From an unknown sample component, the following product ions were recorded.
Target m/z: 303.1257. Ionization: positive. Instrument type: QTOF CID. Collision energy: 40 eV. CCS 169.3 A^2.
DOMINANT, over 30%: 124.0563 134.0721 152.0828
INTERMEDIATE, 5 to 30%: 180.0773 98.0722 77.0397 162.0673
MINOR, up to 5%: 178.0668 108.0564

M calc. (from [M+H]+): 303.1257 - 1.0073 = 302.1184 Da
Neutral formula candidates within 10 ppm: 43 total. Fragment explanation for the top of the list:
C8H15FN10S -0.6 ppm, 100%
C14H22O5S -1.2 ppm, 100%
C15H15FN4O2 +1.7 ppm, 100%
C12H16F2N4O3 -2.1 ppm, 100%
Coverage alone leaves C15H15FN4O2 and C14H22O5S tied. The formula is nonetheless C15H15FN4O2 (+1.7 ppm, RDBE 10).
Product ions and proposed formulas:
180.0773 C8H10N3O2+, loss of C7H6FN
124.0563 C7H7FN+, loss of C8H9N3O2
98.0722 C4H8N3+, loss of C11H8FNO2
Assign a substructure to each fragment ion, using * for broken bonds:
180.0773 *C(=O)CC(*)C(=O)Nc1ccn(C)n1
124.0563 *CN(*)c1ccccc1F
98.0722 *Nc1ccn(C)n1
So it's Cn1ccc(NC(=O)C2CC(=O)N(c3ccccc3F)C2)n1, which fits C15H15FN4O2.
